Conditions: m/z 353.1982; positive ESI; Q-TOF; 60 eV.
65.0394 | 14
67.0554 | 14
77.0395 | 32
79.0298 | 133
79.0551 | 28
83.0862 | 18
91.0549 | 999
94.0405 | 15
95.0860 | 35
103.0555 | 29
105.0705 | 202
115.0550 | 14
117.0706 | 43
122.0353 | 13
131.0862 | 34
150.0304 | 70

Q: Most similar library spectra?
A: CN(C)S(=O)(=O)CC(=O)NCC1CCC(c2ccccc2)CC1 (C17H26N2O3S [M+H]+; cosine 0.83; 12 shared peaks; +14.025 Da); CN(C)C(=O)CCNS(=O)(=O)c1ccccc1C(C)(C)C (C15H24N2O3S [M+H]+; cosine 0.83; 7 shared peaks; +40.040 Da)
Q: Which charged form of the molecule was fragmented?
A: [M+H]+
Q: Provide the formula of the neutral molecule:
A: C20H24N4O2
Q: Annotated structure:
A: NC(=O)c1nccnc1C(=O)NCC1(c2ccccc2)CCCCCC1
